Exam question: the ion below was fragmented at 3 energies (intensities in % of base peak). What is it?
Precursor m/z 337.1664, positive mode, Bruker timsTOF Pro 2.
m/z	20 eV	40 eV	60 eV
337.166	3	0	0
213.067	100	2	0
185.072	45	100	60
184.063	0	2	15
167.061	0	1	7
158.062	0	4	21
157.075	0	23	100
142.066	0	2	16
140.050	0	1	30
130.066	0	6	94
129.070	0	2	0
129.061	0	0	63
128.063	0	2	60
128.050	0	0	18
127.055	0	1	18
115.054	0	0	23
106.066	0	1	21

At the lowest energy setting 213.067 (C12H9N2O2+) is the base peak; at the highest, 157.075 (C10H9N2+) is.
Anyone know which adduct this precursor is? [M+H]+. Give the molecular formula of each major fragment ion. 213.067 C12H9N2O2+; 185.072 C11H9N2O+; 184.063 C11H8N2O+; 157.075 C10H9N2+; 106.066 C7H8N+. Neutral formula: C19H20N4O2. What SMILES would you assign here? N#CC1(CNC(=O)Cn2nc(-c3ccccc3)ccc2=O)CCCC1.
